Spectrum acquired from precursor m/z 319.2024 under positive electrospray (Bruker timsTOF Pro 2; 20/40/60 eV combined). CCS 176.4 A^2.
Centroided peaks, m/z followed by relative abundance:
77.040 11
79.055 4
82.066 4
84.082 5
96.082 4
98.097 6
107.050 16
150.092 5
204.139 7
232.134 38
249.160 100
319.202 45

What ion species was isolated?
[M+H]+
Best-fit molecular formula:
C18H26N2O3
Which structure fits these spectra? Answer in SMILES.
CCCC(=O)NCC1CCCN(C(=O)COc2ccccc2)C1
Best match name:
N-{[1-(2-phenoxyacetyl)piperidin-3-yl]methyl}butanamide
